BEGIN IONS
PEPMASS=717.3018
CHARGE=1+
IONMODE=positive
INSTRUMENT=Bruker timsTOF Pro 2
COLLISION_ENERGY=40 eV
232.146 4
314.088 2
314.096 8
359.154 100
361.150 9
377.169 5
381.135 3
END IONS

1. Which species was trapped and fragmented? [2M+H]+
2. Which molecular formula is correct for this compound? C18H22N4O2S
3. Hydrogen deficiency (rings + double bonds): 10
4. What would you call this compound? N,N-dimethyl-6-[4-(thiophene-2-amido)piperidin-1-yl]pyridine-3-carboxamide
5. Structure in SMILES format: O=C(NC1CCN(c2ccc(C(=O)N(C)C)cn2)CC1)c1cccs1
